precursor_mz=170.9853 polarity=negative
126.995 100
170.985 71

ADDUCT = [M-H]-
CANDIDATE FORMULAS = C6H5O4P (+0.2 ppm), C5H7ClF2S (+0.4 ppm), C7H5ClO3 (-0.8 ppm), C5HFN2O4 (+3.1 ppm)
FORMULA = C7H5ClO3
CLASS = Benzoic acids and derivatives
SMILES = O=C(O)c1ccc(Cl)cc1O
NAME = 4-Chlorosalicylic acid
INSTRUMENT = Orbitrap ID-X
COLLISION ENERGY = NCE 20
